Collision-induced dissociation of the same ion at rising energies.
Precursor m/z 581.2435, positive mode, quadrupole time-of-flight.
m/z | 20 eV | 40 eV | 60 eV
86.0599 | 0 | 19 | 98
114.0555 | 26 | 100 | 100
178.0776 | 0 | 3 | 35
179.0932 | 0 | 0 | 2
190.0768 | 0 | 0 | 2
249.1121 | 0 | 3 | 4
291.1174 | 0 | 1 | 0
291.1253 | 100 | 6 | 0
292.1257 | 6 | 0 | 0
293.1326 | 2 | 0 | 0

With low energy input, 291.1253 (C14H16FN4O2+) is the prominent product ion; with high energy input, 114.0555 (C5H8NO2+) is.
State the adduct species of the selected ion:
[2M+H]+
For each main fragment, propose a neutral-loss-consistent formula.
291.1253 C14H16FN4O2+; 178.0776 C9H9FN3+; 114.0555 C5H8NO2+; 86.0599 C4H8NO+
Write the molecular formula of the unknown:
C14H15FN4O2
Write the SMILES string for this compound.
O=C(C)N(C)CC(=O)Nc1ccc(-n2cccn2)c(F)c1
